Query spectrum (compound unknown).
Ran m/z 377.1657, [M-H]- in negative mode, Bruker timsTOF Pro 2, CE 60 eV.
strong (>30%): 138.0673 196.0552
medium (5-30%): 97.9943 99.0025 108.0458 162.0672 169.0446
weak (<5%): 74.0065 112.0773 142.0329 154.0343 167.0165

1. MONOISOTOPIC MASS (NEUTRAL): 378.1726
2. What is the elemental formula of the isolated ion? C18H25N4O3S-
3. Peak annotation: 196.0552 C8H10N3OS-; 169.0446 C7H9N2OS-; 154.0343 C7H8NOS-; 112.0773 C6H10NO-; 108.0458 C6H6NO-; 99.0025 C3H3N2S-; 97.9943 C3H2N2S-
4. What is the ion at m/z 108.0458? C6H6NO-
5. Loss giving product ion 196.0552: C10H15NO2
6. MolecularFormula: C18H26N4O3S
7. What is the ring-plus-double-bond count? 8
8. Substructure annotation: amide; pyrrolidine; thiazole
9. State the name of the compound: 1-[3-(cyclopentylformamido)butanoyl]-N-(1,3-thiazol-2-yl)pyrrolidine-2-carboxamide
10. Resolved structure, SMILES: CC(CC(=O)N1CCCC1C(=O)Nc1nccs1)NC(=O)C1CCCC1
